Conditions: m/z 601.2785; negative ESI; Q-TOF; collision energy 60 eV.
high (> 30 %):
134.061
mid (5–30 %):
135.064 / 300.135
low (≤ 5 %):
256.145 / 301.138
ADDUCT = [2M-H]-
FORMULA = C16H19N3O3
SMILES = c1(CNC(=O)c2ccc(C)c(C(=O)O)c2)c(C)nn(C)c1C
NAME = 2-methyl-5-{[(1,3,5-trimethyl-1H-pyrazol-4-yl)methyl]carbamoyl}benzoic acid
